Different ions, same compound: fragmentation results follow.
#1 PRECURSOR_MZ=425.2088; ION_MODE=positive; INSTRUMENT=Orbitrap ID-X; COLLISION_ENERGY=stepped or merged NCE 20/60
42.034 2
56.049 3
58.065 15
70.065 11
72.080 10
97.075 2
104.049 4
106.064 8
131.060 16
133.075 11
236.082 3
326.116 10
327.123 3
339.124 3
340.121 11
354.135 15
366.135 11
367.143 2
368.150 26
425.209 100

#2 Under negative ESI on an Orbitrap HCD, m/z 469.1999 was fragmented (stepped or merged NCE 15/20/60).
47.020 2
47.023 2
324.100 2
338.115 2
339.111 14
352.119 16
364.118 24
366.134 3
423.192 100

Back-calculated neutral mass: 424.2015 from 425.2088 as [M+H]+, 424.2017 from 469.1999 as [M+HCOO]-.
{"formula": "C25H24N6O", "fragments": "from the [M+H]+ precursor, 368.150 C22H18N5O+; 366.135 C22H16N5O+; 354.135 C21H16N5O+; 70.065 C4H8N+; 58.065 C3H8N+", "smiles": "CN1CCN(c2ccc3nc(-c4ccc5nc(-c6cccc(O)c6)[nH]c5c4)[nH]c3c2)CC1", "name": "meta-Hoechst"}
